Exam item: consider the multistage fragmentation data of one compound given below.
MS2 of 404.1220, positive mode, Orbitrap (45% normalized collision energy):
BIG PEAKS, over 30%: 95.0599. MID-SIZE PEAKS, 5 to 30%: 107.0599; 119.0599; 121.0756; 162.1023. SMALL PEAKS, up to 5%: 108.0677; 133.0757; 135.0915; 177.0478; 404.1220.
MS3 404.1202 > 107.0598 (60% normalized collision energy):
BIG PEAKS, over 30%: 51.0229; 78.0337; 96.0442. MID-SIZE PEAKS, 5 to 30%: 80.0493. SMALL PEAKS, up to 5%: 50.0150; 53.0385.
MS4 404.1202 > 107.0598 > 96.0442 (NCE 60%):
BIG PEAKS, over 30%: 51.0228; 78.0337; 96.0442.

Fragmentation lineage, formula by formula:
C18H22N5O2S2+ -(C12H15N3O2S2)-> C6H7N2+
1. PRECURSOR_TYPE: [M+H]+
2. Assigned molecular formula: C18H21N5O2S2
3. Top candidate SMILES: CCn1nccc1-c1csc(S(=O)(=O)N2CCN(c3ccccn3)CC2)c1
4. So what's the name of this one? 1-{[4-(1-ETHYL-1H-PYRAZOL-5-YL)THIOPHEN-2-YL]SULFONYL}-4-(PYRIDIN-2-YL)PIPERAZINE
